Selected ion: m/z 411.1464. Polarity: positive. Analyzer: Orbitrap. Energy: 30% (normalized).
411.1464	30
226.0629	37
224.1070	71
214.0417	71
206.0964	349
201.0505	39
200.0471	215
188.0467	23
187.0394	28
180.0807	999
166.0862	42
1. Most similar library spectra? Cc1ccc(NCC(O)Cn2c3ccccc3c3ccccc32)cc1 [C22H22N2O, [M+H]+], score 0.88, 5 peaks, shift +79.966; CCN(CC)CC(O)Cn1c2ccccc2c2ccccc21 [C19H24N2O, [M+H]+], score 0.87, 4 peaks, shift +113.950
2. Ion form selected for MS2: [M+H]+
3. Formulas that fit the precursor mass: C17H24F2O9 (+0.7 ppm), C23H23ClN2O3 (-1.5 ppm), C17H26F3N2O2PS (-3.3 ppm); 93 CHNOPSFCl formulas within 5 ppm
4. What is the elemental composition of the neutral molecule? C23H23ClN2O3
5. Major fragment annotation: 224.1070 C15H14NO+, 206.0964 C15H12N+, 200.0471 C9H11ClNO2+, 180.0807 C13H10N+, 166.0862 C9H12NO2+
6. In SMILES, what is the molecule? COc1cc(NCC(O)Cn2c3ccccc3c3ccccc32)c(OC)cc1Cl
